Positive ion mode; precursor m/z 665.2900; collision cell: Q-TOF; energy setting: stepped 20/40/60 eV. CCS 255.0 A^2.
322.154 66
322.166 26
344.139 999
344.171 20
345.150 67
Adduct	[2M+Na]+
Neutral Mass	321.1511
Formula	C16H23N3O2S
Smiles	CCCCc1nc(C)c(C(=O)N(C)Cc2c(C)noc2C)s1
